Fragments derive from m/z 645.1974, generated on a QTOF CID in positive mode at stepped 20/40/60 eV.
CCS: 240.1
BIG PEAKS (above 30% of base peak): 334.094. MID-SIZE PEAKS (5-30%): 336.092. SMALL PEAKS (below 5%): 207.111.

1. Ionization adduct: [2M+Na]+
2. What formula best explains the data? C14H18ClN3O3
